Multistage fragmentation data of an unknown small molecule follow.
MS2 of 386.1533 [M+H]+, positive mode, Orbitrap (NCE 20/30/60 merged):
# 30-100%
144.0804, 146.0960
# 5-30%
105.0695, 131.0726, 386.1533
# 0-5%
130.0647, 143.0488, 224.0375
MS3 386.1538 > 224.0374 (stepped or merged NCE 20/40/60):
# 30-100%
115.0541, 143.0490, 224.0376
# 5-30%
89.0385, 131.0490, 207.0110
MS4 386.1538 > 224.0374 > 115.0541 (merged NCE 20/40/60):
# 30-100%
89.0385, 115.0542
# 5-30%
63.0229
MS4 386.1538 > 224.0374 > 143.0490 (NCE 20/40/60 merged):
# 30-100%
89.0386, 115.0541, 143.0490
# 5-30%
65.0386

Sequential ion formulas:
C20H24N3O3S+ -(C10H14N2)-> C10H10NO3S+ -(CH3NO3S)-> C9H7+
C20H24N3O3S+ -(C10H14N2)-> C10H10NO3S+ -(H3NO2S)-> C10H7O+
Formula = C20H23N3O3S
Smiles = CN1Cc2ccccc2C(NC(=O)c2cc3c(c(S(N)(=O)=O)c2)CCC3)C1
